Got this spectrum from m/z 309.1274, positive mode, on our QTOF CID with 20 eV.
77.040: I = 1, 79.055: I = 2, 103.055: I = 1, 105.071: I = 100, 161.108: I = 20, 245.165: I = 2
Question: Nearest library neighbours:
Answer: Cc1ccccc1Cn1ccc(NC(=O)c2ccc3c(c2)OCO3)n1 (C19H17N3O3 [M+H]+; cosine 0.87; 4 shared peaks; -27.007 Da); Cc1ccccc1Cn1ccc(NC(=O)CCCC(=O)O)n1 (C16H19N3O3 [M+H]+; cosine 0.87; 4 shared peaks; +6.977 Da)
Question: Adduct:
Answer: [M+H]+
Question: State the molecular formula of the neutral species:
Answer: C15H20N2O3S
Question: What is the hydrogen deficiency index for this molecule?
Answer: 7
Question: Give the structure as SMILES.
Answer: Cc1cccc(CS(=O)(=O)Cc2noc(CC(C)C)n2)c1
